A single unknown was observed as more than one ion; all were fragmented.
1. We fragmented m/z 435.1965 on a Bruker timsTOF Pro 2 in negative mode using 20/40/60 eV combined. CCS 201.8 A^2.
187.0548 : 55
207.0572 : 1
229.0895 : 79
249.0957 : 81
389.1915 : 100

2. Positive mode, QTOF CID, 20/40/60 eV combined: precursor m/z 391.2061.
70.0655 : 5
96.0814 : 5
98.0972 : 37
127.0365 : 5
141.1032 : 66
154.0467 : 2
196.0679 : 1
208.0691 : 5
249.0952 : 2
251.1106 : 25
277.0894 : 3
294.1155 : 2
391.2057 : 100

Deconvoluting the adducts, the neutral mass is 390.1983 from 435.1965 as [M+HCOO]-; 390.1988 from 391.2061 as [M+H]+.
FORMULA	C19H24F2N6O
FRAGMENTS	from the [M+H]+ precursor, 251.1106 C12H13F2N4+; 208.0691 C10H8F2N3+; 141.1032 C7H13N2O+; 98.0972 C6H12N+; 70.0655 C4H8N+
SMILES	CN1CCCC1CNC(=O)N1CCn2c(Cc3cccc(F)c3F)nnc2C1
